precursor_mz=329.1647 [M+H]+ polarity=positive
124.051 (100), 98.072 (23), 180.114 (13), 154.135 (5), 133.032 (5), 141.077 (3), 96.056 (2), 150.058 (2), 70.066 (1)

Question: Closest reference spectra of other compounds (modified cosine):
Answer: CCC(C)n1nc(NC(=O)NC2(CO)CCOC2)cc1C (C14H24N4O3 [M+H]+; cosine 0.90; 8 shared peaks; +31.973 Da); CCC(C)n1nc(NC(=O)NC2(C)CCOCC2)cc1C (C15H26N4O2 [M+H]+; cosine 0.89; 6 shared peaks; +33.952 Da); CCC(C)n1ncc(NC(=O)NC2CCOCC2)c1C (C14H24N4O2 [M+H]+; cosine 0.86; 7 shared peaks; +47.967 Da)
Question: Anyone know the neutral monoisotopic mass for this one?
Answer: 328.1569
Question: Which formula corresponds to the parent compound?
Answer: C14H24N4O3S
Question: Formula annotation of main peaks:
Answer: 180.114 C9H14N3O+, 124.051 C5H6N3O+, 98.072 C4H8N3+
Question: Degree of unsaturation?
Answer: 5
Question: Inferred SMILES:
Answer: CCC(C)n1nc(NC(=O)NC2(C)CCS(=O)(=O)C2)cc1C
Question: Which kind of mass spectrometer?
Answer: Bruker timsTOF Pro 2
Question: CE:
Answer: 40 eV
Question: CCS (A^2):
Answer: 178.3
